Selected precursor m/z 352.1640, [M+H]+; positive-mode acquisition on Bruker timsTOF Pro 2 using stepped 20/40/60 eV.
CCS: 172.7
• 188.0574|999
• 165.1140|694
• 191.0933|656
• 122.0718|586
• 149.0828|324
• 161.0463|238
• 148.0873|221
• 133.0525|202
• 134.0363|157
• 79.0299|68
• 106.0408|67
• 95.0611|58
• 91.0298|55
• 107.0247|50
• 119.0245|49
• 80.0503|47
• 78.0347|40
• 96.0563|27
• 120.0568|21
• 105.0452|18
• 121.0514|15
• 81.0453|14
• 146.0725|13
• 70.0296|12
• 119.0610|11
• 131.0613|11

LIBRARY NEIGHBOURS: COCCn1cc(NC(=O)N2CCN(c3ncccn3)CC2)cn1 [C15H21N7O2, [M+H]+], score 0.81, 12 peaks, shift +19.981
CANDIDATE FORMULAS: C14H22N7O2P (-1.5 ppm), C16H17N9O (+3.2 ppm), C21H19F2N3 (+5.8 ppm), C14H27Cl2N5O (-7.2 ppm), C18H26NO4P (-9.2 ppm); 51 CHNOPSFCl formulas within 10 ppm
FORMULA: C16H17N9O
PRECURSOR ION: C16H18N9O+
GROUPS: urea, pyridine, piperazine, pyrimidine
SMILES: O=C(Nc1cccnc1-n1cncn1)N1CCN(c2ncccn2)CC1
NAME: 4-(pyrimidin-2-yl)-N-[2-(1H-1,2,4-triazol-1-yl)pyridin-3-yl]piperazine-1-carboxamide
